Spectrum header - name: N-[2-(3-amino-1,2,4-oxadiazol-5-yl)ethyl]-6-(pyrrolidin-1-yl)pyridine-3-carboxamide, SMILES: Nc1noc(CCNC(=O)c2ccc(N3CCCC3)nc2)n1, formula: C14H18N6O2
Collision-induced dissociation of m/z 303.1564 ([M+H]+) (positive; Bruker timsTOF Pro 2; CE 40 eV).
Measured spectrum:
**low [up to 5%]** 120.0819 / 147.0928 [C9H11N2+] / 162.0671 [C8H8N3O+] / 218.1298 [C12H16N3O+] / 219.0885 [C10H11N4O2+] / 245.1413
**mid [5 to 30%]** 148.1005 [C9H12N2+] / 162.1163 / 204.1143 [C11H14N3O+]
**high [over 30%]** 175.0875 [C10H11N2O+]
CCS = 178.1
